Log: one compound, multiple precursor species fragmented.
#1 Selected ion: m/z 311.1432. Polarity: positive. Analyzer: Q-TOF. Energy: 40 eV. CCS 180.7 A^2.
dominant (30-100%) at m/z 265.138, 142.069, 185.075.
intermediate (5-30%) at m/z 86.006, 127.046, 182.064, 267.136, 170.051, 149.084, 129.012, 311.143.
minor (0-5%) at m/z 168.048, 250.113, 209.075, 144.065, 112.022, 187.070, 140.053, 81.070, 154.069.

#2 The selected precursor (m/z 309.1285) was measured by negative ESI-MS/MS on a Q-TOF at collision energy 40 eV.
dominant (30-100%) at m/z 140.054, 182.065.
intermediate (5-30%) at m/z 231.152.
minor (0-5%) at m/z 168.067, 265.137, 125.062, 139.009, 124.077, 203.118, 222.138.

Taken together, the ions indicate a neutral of 310.1359 from 311.1432 as [M+H]+; 310.1358 from 309.1285 as [M-H]-.
1. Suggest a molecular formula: C15H22N2O3S
2. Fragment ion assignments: from the [M-H]- precursor, 265.137 C14H21N2OS-, 168.067 C8H10NO3-, 140.054 C7H10NS-, 125.062 C7H9O2-
3. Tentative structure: CC(C)(C)c1ncc(C(=O)NC2(C(=O)O)CCCCC2)s1
